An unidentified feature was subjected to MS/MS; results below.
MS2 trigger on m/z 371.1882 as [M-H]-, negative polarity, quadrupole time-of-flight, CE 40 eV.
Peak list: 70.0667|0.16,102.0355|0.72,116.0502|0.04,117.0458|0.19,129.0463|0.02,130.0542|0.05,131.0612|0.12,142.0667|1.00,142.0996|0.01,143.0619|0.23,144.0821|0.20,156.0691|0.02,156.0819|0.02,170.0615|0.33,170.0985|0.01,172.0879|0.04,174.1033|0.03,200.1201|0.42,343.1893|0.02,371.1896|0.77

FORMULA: C23H24N4O
SMILES: Cc1cccc2c(CC(=O)N3CCCN(c4ccccc4C#N)CC3)c[nH]c12
